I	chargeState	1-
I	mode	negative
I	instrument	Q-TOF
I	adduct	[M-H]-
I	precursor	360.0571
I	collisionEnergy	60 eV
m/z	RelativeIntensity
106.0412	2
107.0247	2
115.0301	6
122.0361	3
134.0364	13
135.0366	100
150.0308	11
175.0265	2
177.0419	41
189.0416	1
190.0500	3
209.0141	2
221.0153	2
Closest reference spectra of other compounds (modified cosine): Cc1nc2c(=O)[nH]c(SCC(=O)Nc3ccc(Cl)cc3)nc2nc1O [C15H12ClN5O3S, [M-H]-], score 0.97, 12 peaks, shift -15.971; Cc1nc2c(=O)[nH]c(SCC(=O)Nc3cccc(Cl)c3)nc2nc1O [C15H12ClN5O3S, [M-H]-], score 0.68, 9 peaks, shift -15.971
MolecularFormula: C15H12FN5O3S
Precursor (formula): C15H11FN5O3S-
Which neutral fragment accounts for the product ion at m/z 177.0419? C8H6FNOS
List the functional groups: amide, thioether, benzene ring, pyrimidine, aryl fluoride
Canonical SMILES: c1(NC(=O)CSc2nc3nc(O)c(C)nc3c(=O)[nH]2)ccc(F)cc1
Name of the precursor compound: N-(4-fluorophenyl)-2-[(7-hydroxy-6-methyl-4-oxo-3,4-dihydropteridin-2-yl)sulfanyl]acetamide
